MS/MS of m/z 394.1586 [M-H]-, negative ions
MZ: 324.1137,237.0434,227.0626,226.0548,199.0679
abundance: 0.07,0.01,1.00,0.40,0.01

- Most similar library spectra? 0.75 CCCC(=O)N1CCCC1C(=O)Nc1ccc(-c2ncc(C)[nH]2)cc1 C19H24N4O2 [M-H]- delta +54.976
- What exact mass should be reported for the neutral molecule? 395.1645
- Assigned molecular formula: C22H22FN3O3
- Annotated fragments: 227.0626 C13H8FN2O-, 226.0548 C13H7FN2O-
- Resolved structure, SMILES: CC(C)C(=O)N1CCCC1C(=O)Nc1ccc2nc(-c3ccc(F)cc3)oc2c1
- MS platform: Bruker timsTOF Pro 2
- Which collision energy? 60 eV
- Collision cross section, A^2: 214.5
